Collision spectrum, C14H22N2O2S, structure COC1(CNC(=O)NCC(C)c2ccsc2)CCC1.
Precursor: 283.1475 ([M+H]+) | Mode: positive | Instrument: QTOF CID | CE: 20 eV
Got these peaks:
# > 30 %
84.081 [C5H10N+]; 116.107 [C6H14NO+]; 251.122 [C13H19N2OS+]
# 5–30 %
67.054 [C5H7+]; 125.042 [C7H9S+]; 142.069 [C7H12NS+]; 283.147 [C14H23N2O2S+]
# ≤ 5 %
97.011 [C5H5S+]; 99.080 [C6H11O+]
CCS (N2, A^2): 162.7
